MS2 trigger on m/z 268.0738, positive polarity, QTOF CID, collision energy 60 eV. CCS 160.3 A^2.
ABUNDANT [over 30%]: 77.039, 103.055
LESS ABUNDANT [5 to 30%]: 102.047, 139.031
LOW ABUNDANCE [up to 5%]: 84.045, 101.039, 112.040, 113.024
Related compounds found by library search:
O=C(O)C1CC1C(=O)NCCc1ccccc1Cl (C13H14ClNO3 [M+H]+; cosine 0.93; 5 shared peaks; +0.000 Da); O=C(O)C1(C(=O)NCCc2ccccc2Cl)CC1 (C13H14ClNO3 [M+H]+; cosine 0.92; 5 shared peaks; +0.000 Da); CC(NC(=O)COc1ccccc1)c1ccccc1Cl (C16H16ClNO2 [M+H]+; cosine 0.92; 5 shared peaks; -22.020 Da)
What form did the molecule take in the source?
[M+H]+
Candidate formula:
C13H14ClNO3
Fragment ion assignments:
139.031 C8H8Cl+, 103.055 C8H7+, 102.047 C8H6+, 77.039 C6H5+
Name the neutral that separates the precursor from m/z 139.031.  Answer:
C5H7NO3
Name:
2-{[1-(2-chlorophenyl)ethyl]carbamoyl}cyclopropane-1-carboxylic acid
SMILES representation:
CC(NC(=O)C1CC1C(=O)O)c1ccccc1Cl
